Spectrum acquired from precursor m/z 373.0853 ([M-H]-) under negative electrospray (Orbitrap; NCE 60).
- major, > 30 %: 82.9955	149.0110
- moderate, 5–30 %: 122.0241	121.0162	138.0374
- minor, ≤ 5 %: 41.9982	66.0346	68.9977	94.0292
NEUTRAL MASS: 374.0936
FORMULA: C18H18N2O5S
DIAGNOSTIC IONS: 41.9982 = cyanate
SMILES: O=C(Nc1ccc2c(c1)OCCO2)C1COCC(=O)N1Cc1cccs1
